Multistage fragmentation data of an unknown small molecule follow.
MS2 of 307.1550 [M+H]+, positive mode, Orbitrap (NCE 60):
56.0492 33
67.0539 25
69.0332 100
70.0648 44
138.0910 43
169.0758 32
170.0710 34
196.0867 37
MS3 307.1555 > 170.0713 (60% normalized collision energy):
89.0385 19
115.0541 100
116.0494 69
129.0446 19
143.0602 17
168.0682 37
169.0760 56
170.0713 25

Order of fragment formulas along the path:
C18H19N4O+ -(C8H11NO)-> C10H8N3+
Empirical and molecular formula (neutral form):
C18H18N4O
Translate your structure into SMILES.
N#Cc1cnc2ccccc2c1N1CCN(C(=O)C2CC2)CC1
